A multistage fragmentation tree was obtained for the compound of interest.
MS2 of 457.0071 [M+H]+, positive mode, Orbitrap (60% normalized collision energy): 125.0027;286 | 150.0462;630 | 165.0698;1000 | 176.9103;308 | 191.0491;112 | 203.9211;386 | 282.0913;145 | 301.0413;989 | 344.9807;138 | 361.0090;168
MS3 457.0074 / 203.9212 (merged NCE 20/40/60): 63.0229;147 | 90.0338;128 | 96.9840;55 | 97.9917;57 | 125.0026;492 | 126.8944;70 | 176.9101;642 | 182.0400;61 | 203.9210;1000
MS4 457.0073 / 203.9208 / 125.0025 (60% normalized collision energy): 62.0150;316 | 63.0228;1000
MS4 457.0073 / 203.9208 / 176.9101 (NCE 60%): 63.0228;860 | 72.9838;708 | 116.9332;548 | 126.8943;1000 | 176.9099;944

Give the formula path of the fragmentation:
C17H16BrClFN4O3+, minus C11H12FN3O3 gives C6H4BrClN+, minus Br gives C6H4ClN+
C17H16BrClFN4O3+, minus C11H12FN3O3 gives C6H4BrClN+, minus CHN gives C5H3BrCl+
1. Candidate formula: C17H15BrClFN4O3
2. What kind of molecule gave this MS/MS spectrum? Organoheterocyclic compounds > Benzimidazoles
3. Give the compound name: Selumetinib
4. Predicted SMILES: Cn1cnc2c(F)c(Nc3ccc(Br)cc3Cl)c(C(=O)NOCCO)cc21
